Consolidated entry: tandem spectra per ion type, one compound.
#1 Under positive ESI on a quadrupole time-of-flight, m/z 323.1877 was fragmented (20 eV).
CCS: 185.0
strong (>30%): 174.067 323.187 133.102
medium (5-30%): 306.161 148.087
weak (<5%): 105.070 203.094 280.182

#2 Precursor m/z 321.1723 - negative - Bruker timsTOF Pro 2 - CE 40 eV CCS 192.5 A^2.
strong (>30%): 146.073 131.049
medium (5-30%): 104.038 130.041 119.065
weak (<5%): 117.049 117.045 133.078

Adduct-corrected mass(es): 322.1804 from 323.1877 as [M+H]+; 322.1796 from 321.1723 as [M-H]-.
Question: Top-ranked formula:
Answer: C19H22N4O
Question: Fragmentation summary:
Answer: from the [M+H]+ precursor, 306.161 C19H20N3O+, 174.067 C9H8N3O+, 148.087 C8H10N3+, 133.102 C10H13+, 105.070 C8H9+
Question: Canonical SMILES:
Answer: CC(C)c1ccc(CNC(=O)c2c[nH]cc2-c2cnn(C)c2)cc1
